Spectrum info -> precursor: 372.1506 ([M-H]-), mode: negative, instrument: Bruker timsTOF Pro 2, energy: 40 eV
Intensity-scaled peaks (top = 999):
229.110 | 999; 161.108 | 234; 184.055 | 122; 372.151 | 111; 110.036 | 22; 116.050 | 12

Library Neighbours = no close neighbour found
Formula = C18H23N5O2S
Fragments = 184.055 C7H10N3OS-; 161.108 C10H13N2-
Smiles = CN1CCN(C(=O)Nc2nnc(C3CCOCC3)s2)Cc2ccccc21
Name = 1-methyl-N-[5-(oxan-4-yl)-1,3,4-thiadiazol-2-yl]-2,3,4,5-tetrahydro-1H-1,4-benzodiazepine-4-carboxamide
